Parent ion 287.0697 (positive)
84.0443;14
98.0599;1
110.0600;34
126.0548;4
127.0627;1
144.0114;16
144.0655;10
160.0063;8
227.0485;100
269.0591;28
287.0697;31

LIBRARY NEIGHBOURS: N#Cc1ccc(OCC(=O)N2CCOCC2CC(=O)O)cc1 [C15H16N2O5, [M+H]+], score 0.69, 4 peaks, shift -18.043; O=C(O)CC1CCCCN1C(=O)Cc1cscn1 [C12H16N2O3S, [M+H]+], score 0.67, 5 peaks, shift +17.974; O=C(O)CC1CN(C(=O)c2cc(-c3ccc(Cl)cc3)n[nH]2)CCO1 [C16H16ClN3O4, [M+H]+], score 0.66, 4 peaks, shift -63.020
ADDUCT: [M+H]+
FORMULA: C11H14N2O5S
PRECURSOR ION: C11H15N2O5S+
NEUTRAL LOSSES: H2O (water) to 269.0591, C2H4O2 (acetic acid) to 227.0485
SMILES: O=C(O)CC1CN(S(=O)(=O)c2cccnc2)CCO1
INSTRUMENT: Orbitrap ID-X
COLLISION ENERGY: NCE 20
